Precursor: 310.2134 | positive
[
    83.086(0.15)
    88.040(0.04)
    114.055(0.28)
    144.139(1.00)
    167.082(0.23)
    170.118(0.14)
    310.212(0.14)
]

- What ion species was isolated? [M+H]+
- Which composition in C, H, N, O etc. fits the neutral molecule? C16H27N3O3
- Loss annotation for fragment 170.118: C7H12N2O
- Connectivity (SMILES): O=C(NCCc1c(C)noc1C)N1CCOCC1CC(C)C
- Instrument: Bruker timsTOF Pro 2
- Energy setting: 20 eV
